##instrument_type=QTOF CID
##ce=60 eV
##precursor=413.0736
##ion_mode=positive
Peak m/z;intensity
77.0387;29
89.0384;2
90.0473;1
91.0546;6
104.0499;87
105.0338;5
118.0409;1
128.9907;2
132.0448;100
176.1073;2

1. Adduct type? [M+H]+
2. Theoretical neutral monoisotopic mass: 412.0660
3. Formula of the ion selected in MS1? C18H19ClFN2O4S+
4. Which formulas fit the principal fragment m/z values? 132.0448 C8H6NO+; 104.0499 C7H6N+; 77.0387 C6H5+
5. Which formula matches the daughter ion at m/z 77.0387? C6H5+
6. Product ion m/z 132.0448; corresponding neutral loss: C10H13ClFNO3S
7. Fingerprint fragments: 105.0338 = benzoyl; 91.0546 = benzyl/tropylium; 77.0387 = phenyl
8. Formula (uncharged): C18H18ClFN2O4S
9. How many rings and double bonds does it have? 10
10. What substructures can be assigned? amide, sulfonamide, benzene ring, morpholine, aryl fluoride, aryl chloride
11. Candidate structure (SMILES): c1(S(=O)(=O)NCc2ccc(C(=O)N3CCOCC3)cc2)ccc(F)c(Cl)c1
